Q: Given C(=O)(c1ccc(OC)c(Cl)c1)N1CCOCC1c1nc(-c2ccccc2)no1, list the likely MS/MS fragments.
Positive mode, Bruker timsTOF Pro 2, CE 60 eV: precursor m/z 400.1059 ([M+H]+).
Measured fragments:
strong (>30%): 77.039 111.000 125.987 169.006
medium (5-30%): 113.016 141.010
weak (<5%): 75.023 139.006
